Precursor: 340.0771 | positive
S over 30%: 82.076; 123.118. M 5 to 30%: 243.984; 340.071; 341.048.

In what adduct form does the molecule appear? [M+H-CH3OH]+
So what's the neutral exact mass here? 371.0958
Possible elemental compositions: C17H22ClNO4S (+0.6 ppm), C12H23Cl2N5O2S (+2.9 ppm), C15H21N3O4S2 (-3.5 ppm), C10H18F5N3O4S (+6.0 ppm), C7H21Cl2F2N9S (-6.8 ppm); 122 CHNOPSFCl formulas within 10 ppm
Top-ranked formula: C17H22ClNO4S
Q: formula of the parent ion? C16H19ClNO3S+
Anyone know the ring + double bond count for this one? 7
Functional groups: ester, methoxy, sulfonamide, benzene ring, pyrrolidine, aryl chloride
Annotation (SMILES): COC(=O)c1ccc(Cl)cc1S(=O)(=O)N1C(C)CC2CCCCC21
What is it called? methyl 4-chloro-2-[(2-methyl-octahydro-1H-indol-1-yl)sulfonyl]benzoate
Instrument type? Bruker timsTOF Pro 2
CE: 20 eV
CCS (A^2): 170.9
